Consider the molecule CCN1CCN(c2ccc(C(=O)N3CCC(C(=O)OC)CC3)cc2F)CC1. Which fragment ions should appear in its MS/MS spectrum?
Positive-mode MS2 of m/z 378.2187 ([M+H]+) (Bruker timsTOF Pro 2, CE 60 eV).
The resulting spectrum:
mz,intensity,formula
72.0808,205,C4H10N+
82.0651,124,C5H8N+
84.0808,105,C5H10N+
109.0450,205,C7H6F+
116.0496,236,C8H6N+
123.0246,109,C7H4FO+
136.0561,317,C8H7FN+
137.0394,104,
137.0634,336,C8H8FN+
138.0712,206,C8H9FN+
142.0864,119,C7H12NO2+
144.0447,117,C9H6NO+
150.0356,135,C8H5FNO+
164.0512,999,C9H7FNO+
291.1146,153,C15H16FN2O3+
307.1454,570,C16H20FN2O3+
Ion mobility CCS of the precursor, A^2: 207.7
